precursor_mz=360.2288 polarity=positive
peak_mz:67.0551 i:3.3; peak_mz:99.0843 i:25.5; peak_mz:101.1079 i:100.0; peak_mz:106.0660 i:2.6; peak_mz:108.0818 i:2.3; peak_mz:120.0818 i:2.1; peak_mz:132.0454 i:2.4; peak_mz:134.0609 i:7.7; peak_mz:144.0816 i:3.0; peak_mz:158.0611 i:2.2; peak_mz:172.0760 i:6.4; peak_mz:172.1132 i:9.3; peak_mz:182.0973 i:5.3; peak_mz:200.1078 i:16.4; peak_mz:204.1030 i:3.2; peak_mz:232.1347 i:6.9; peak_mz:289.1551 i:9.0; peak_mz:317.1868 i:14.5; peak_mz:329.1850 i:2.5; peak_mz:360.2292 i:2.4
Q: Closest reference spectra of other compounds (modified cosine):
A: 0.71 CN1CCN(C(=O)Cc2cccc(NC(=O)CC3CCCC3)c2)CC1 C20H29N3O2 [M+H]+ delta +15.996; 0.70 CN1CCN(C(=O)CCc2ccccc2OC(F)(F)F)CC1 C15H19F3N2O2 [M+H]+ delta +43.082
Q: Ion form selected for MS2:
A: [M+H]+
Q: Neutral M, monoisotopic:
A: 359.2209
Q: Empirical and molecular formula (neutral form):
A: C20H29N3O3
Q: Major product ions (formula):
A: 317.1868 C18H25N2O3+, 289.1551 C16H21N2O3+, 200.1078 C13H14NO+, 172.1132 C12H14N+, 101.1079 C5H13N2+
Q: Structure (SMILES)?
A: COCC1(C(=O)Nc2cccc(CC(=O)N3CCN(C)CC3)c2)CCC1
Q: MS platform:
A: Bruker timsTOF Pro 2
Q: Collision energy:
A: 40 eV
Q: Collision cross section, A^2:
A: 185.0
